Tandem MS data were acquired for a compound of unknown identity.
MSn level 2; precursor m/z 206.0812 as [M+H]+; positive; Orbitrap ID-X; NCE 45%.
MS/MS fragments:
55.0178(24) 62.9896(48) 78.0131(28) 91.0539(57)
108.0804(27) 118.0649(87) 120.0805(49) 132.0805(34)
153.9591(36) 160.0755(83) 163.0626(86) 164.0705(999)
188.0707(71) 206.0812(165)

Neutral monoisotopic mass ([M+H]+): 206.0812 - 1.0073 = 205.0739 Da
The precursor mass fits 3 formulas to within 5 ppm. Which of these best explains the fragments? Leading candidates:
C11H11NO3 +0.1 ppm, 93%
C9H13F2NS +1.2 ppm, 8%
C6H12ClN5O +4.3 ppm, 68%
The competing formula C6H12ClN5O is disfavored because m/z 118.0649, explained by C11H11NO3 as C8H8N+, is not a subformula ion of it.
Going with C11H11NO3 here - most fragments fit it, +0.1 ppm off, RDBE 7.
Fragment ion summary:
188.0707 C11H10NO2+, loss of water (H2O)
164.0705 C9H10NO2+, loss of C2H2O
163.0626 C9H9NO2+, loss of C2H3O
160.0755 C10H10NO+, loss of formic acid (or H2O + CO) (CH2O2)
120.0805 C8H10N+, loss of C3H2O3
118.0649 C8H8N+, loss of C3H4O3
91.0539 C7H7+, loss of C4H5NO3; benzyl/tropylium
Annotation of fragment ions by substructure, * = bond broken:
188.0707 *C(=O)c1ccc2c(c1)CCC(=O)N2C
164.0705 *Cc1cc(C(=O)O)ccc1N(*)C
163.0626 *Cc1cc(C(=O)O)ccc1N(*)C
160.0755 *c1ccc2c(c1)CCC(=O)N2C
Spectrum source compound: c12cc(C(=O)O)ccc1N(C)C(=O)CC2, C11H11NO3.
